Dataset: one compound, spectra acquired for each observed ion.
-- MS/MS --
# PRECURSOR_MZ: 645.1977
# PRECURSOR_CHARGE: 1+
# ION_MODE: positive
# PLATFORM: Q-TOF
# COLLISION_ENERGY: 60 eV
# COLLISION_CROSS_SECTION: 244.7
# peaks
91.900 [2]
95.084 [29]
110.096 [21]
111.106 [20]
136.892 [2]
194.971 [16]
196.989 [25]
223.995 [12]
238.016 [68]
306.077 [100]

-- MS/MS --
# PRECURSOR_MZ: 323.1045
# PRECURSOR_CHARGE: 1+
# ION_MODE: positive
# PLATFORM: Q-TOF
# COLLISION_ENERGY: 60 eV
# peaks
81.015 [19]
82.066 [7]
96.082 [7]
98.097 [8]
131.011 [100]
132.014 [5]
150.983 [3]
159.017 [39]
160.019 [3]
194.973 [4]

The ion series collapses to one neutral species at 322.0952 from 645.1977 as [2M+H]+, 322.0972 from 323.1045 as [M+H]+.
What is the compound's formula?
C13H17F3N2O2S
Fragment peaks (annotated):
from the [M+H]+ precursor, 194.973 C6H2F3O2S+, 131.011 C6H2F3+, 98.097 C6H12N+, 96.082 C6H10N+, 82.066 C5H8N+
Propose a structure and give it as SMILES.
CC1CCCN(S(=O)(=O)c2cc(F)c(F)c(F)c2)C1CN
